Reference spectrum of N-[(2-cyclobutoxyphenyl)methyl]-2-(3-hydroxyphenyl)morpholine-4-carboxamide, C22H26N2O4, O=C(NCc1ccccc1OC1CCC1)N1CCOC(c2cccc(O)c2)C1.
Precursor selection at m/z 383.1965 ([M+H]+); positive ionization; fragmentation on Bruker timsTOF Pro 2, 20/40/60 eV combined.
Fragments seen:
m/z: 77.040,91.055,103.055,105.071,107.050,119.050,121.066,132.057,133.066,133.102,145.065,146.073,161.097,180.103,188.072,206.082,223.108,235.109,329.151,383.198
INTENSITY: 3,23,3,16,24,29,4,3,33,3,3,7,100,22,3,15,10,4,10,19
